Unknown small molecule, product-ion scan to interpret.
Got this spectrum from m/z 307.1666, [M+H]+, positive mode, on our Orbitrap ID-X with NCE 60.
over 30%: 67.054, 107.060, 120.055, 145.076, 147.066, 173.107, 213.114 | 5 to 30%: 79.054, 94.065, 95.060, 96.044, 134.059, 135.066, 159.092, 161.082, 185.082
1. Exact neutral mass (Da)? 306.1593
2. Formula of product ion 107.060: C6H7N2+
3. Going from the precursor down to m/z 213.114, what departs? C5H6N2
4. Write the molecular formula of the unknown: C17H18N6
5. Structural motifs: aniline nitrogen, pyridine, pyrrolidine, imidazole
6. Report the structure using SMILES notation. c1ccc(N2CC3CCN(c4ccc5nccn5n4)C3C2)nc1
